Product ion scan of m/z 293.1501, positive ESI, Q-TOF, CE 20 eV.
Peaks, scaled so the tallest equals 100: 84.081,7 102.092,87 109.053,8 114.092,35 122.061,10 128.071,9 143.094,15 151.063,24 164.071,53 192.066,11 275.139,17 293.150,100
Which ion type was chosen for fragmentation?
[M+H]+
What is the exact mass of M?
292.1423
Elemental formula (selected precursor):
C15H21N2O4+
Peak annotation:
275.139 C15H19N2O3+; 192.066 C10H10NO3+; 164.071 C9H10NO2+; 151.063 C8H9NO2+; 143.094 C7H13NO2+; 122.061 C7H8NO+; 114.092 C6H12NO+; 102.092 C5H12NO+
Looking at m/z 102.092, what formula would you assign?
C5H12NO+
Neutral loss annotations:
H2O (water) to 275.139
Which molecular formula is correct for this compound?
C15H20N2O4
RDBE:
7
Functional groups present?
amide; benzene ring; morpholine
Proposed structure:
CC(=O)Nc1ccc(OCC(=O)N2CCOC(C)C2)cc1
Molecule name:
N-{4-[2-(2-methylmorpholin-4-yl)-2-oxoethoxy]phenyl}acetamide
